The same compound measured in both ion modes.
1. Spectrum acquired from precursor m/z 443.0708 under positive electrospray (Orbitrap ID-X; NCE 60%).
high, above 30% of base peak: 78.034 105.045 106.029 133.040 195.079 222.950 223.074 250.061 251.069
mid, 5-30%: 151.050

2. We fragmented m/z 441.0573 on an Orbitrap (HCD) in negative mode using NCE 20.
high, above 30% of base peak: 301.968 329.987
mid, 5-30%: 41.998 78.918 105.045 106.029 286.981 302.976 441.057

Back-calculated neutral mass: 442.0635 from 443.0708 as [M+H]+; 442.0646 from 441.0573 as [M-H]-.
Question: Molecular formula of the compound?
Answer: C20H19BrN4O3
Question: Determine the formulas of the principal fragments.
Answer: from the [M-H]- precursor, 329.987 C14H9BrN3O2-; 106.029 C6H4NO-; 105.045 C6H5N2-; 78.918 Br-; 41.998 CNO-
Question: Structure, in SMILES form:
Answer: O=C(Cn1cc(-c2nc(-c3cccc(Br)c3)no2)ccc1=O)NC1CCCC1
